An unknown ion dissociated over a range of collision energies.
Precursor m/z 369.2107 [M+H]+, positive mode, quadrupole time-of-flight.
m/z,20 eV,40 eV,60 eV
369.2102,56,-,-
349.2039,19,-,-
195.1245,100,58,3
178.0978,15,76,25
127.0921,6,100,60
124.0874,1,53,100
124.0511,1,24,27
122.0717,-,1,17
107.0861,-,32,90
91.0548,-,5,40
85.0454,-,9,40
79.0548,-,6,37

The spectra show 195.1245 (C9H15N4O+) as the strongest signal at low energy, with 124.0874 (C6H10N3+) taking its place at high energy.
- Fragmentation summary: 349.2039 C18H26FN4O2+; 195.1245 C9H15N4O+; 178.0978 C9H12N3O+; 127.0921 C8H12F+; 124.0874 C6H10N3+; 122.0717 C6H8N3+; 107.0861 C8H11+; 91.0548 C7H7+
- Which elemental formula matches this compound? C18H26F2N4O2
- Structure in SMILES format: CC1CC(NC(=O)C2CC(F)(F)CCC2(C)C)C(=O)N1c1cnn(C)c1
